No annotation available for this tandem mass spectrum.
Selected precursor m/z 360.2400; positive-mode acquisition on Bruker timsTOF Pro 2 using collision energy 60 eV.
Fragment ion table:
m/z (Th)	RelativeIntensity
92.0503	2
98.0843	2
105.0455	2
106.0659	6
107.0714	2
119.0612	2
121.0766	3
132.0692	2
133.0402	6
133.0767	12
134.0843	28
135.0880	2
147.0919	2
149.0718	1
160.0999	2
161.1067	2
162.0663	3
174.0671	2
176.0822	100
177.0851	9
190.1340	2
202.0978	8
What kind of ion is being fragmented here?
[M+H]+
State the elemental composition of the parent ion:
C19H30N5O2+
What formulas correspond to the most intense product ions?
202.0978 C11H12N3O+; 176.0822 C9H10N3O+; 134.0843 C8H10N2+; 133.0767 C8H9N2+; 133.0402 C7H5N2O+; 106.0659 C7H8N+
Which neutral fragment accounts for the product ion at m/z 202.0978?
C8H18N2O
Best-fit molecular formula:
C19H29N5O2
Top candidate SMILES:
N1(C)CCN(c2ccc(CNC(=O)N3CCC4(CCOC4)C3)cn2)CC1
